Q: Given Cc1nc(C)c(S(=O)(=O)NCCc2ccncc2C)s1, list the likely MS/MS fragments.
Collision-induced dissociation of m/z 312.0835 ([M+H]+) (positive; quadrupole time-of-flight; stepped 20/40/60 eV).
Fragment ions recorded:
[312.084] 100 <C13H18N3O2S2+>
[108.081] 54 <C7H10N+>
[120.082] 50 <C8H10N+>
[175.984] 30 <C5H6NO2S2+>
[107.074] 15 <C7H9N+>
[70.995] 11
[112.022] 5 <C5H6NS+>
[92.050] 4 <C6H6N+>
CCS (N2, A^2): 170.7
